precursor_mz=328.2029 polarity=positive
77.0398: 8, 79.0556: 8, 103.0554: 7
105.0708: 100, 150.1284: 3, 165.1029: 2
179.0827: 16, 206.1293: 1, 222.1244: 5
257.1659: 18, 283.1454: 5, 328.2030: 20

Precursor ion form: [M+H]+
Based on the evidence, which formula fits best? C19H25N3O2
Formula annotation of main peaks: 283.1454 C17H19N2O2+, 222.1244 C11H16N3O2+, 179.0827 C9H11N2O2+, 150.1284 C10H16N+, 105.0708 C8H9+, 103.0554 C8H7+, 79.0556 C6H7+, 77.0398 C6H5+
Which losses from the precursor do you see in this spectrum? C2H7N (dimethylamine or ethylamine) to 283.1454
Detected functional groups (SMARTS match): amide, benzene ring, pyrimidine
Molecular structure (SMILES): CCN(Cc1cccc(C)c1)C(=O)c1c(C)nc(C(C)C)[nH]c1=O
Instrument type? Bruker timsTOF Pro 2
Which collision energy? 20/40/60 eV combined
Collision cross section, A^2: 177.2
